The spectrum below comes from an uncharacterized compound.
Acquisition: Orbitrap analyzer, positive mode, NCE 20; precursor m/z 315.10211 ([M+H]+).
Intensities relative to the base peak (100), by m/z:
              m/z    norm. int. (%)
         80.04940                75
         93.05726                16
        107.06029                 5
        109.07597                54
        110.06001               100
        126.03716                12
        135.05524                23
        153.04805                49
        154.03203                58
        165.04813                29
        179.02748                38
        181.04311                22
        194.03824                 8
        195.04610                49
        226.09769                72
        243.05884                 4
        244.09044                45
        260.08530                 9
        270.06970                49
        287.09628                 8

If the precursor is [M+H]+, then M = 315.10211 - 1.0073 = 314.0948 Da.
Neutral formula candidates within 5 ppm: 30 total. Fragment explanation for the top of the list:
C14H14N6OS -0.5 ppm, 100%
C13H16ClFN4O2 +0.8 ppm, 75%
C13H18N2O5S +3.8 ppm, 76%
C11H15FN6O2S -4.1 ppm, 99%
Most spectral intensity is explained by C14H14N6OS; it sits at -0.5 ppm with RDBE 11.
Key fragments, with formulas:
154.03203 C7H8NOS+, loss of C7H7N5
135.05524 C7H7N2O+, loss of C7H8N4S
126.03716 C6H8NS+, loss of C8H7N5O
109.07597 C6H9N2+, loss of C8H6N4OS
107.06029 C6H7N2+, loss of C8H8N4OS
93.05726 C6H7N+, loss of C8H8N5OS
80.04940 C5H6N+, loss of C9H9N5OS
Assign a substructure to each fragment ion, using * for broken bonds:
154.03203 *NC(=O)c1c(*)sc(C)c1C
135.05524 *C(=O)NCc1ccccn1
109.07597 *NCc1ccccn1
107.06029 *NCc1ccccn1
Identified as Cc1sc(-n2cnnn2)c(C(=O)NCc2ccccn2)c1C (molecular formula C14H14N6OS).
Remember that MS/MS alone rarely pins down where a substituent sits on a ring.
